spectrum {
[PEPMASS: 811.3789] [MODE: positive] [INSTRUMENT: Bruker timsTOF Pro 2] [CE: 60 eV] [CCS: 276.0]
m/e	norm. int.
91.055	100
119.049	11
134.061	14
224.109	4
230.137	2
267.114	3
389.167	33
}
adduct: [2M+H]+
formula: C24H24FN3O2
precursor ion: C48H49F2N6O4+
fragments: 119.049 C8H7O+, 91.055 C7H7+
diagnostic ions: 91.055 = benzyl/tropylium
smiles: NC(=O)c1cccc(CN(Cc2ccccc2)C(=O)NCCc2ccc(F)cc2)c1
